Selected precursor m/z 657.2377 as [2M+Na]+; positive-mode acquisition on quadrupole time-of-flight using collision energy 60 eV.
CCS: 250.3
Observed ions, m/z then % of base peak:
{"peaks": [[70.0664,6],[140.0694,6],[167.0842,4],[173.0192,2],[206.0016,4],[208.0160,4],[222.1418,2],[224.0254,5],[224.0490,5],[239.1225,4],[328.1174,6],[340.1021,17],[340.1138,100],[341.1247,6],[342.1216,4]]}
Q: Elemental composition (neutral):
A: C15H18F3NO3
Q: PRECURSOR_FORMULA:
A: C30H36F6N2NaO6+
Q: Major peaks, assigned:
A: 140.0694 C7H10NO2+; 70.0664 C4H8N+
Q: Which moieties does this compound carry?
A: ester; amide; benzene ring; trifluoromethyl
Q: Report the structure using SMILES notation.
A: CCOC(=O)CN(C(=O)c1ccc(C(F)(F)F)cc1)C(C)C
